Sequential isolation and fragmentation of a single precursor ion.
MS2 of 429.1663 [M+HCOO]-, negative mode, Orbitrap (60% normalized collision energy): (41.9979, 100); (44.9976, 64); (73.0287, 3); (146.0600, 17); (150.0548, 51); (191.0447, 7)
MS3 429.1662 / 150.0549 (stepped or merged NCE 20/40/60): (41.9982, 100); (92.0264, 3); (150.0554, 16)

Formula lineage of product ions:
C22H25N2O7-, minus C14H17NO5 gives C8H8NO2-
- Anyone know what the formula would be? C21H24N2O5
- Tentative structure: COC(=O)CCNC(=O)C(Cc1ccccc1)NC(=O)c1ccc(OC)cc1
